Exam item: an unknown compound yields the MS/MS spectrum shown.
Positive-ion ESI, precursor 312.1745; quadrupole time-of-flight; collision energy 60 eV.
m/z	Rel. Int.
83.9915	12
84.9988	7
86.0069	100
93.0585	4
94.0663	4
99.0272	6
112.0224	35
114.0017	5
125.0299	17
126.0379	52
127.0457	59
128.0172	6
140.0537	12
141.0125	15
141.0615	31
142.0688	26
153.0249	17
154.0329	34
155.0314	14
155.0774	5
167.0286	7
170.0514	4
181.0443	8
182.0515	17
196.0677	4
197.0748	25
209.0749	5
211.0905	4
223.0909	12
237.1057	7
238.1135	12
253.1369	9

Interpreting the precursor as [M+H]+ gives M = 312.1745 - 1.0073, i.e. 311.1672 Da.
Accurate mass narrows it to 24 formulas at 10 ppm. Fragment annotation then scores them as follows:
C15H25N3O2S +1.5 ppm, 98%
C12H26FN3O3S -2.1 ppm, 44%
C10H26ClN7S +4.3 ppm, 62%
C8H22FN9OS +6.5 ppm, 86%
C13H24F3N3S +9.4 ppm, 64%
Assigned: C15H25N3O2S; ppm error +1.5; rings + double bonds 5.
Working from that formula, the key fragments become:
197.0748 C9H13N2OS+, loss of C6H13NO
154.0329 C7H8NOS+, loss of C8H18N2O
153.0249 C7H7NOS+, loss of C8H19N2O
142.0688 C7H12NS+, loss of C8H14N2O2
141.0615 C7H11NS+, loss of C8H15N2O2
127.0457 C6H9NS+, loss of C9H17N2O2
126.0379 C6H8NS+, loss of C9H18N2O2
125.0299 C6H7NS+, loss of C9H19N2O2
86.0069 C3H4NS+, loss of C12H22N2O2
Annotated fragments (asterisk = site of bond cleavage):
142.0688 *c1cnc(C(C)(C)C)s1
141.0615 *c1cnc(C(C)(C)C)s1
86.0069 *c1cnc(*)s1
Formula C15H25N3O2S - structure CNC(=O)C(CC(C)C)NC(=O)c1cnc(C(C)(C)C)s1.
